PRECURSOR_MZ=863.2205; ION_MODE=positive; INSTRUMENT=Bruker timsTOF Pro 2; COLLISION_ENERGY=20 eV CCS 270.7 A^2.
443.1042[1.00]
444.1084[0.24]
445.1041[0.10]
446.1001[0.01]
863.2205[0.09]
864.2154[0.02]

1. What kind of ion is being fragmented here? [2M+Na]+
2. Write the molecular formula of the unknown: C20H21FN2O5S
3. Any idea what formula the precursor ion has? C40H42F2N4NaO10S2+
